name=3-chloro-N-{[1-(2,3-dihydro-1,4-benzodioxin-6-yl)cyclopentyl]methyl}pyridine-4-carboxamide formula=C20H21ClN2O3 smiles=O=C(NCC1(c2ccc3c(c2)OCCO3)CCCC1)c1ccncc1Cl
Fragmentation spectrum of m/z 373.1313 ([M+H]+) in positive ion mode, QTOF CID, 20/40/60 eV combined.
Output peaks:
373.1327	100	C20H22ClN2O3+
203.1075	19	C13H15O2+
171.0329	9	C7H8ClN2O+
157.0171	22	C6H6ClN2O+
149.0605	45	C9H9O2+
114.0112	26	C5H5ClN+
113.0034	10
78.0349	6	C5H4N+
CCS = 192.8
